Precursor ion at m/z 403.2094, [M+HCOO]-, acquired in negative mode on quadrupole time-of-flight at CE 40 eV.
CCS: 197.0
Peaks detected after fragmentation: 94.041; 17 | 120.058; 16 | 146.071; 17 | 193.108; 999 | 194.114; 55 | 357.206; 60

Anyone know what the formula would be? C18H26N6O2. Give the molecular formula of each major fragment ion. 357.206 C18H25N6O2-; 193.108 C9H13N4O-. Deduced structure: CCn1nc(C)c(CC(=O)NC2CCOCC2Nc2ccncn2)c1C.
